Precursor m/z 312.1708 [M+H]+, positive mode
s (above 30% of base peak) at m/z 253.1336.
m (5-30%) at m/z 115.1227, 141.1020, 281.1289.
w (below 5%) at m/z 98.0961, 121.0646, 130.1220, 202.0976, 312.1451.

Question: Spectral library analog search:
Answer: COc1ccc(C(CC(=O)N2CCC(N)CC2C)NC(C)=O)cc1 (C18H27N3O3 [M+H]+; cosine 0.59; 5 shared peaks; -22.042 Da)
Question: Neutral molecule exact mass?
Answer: 311.1634
Question: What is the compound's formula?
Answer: C18H21N3O2
Question: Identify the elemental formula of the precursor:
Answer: C18H22N3O2+
Question: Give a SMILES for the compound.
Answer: CNC(=O)C1(NC(=O)c2cc(C)c3ccccc3n2)CCCC1
Question: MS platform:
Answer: Orbitrap ID-X
Question: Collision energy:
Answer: 20% (normalized)
